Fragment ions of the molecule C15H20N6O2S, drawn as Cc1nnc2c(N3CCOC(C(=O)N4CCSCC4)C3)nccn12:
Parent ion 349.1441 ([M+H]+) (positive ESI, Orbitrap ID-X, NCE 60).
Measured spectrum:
{68.049, 0.08} [C4H6N+]
{108.056, 0.08}
{121.051, 0.22} [C5H5N4+]
{132.056, 0.06}
{133.051, 0.08} [C6H5N4+]
{134.059, 0.04} [C6H6N4+]
{135.067, 0.20} [C6H7N4+]
{149.082, 0.28}
{150.078, 0.07} [C6H8N5+]
{151.062, 0.25}
{159.067, 0.10} [C8H7N4+]
{162.078, 0.13} [C7H8N5+]
{173.082, 0.04} [C9H9N4+]
{174.078, 0.22} [C8H8N5+]
{176.093, 0.10} [C8H10N5+]
{177.077, 0.07} [C8H9N4O+]
{190.109, 0.15} [C9H12N5+]
{200.093, 0.11} [C10H10N5+]
{202.073, 0.05} [C9H8N5O+]
{218.104, 1.00} [C10H12N5O+]
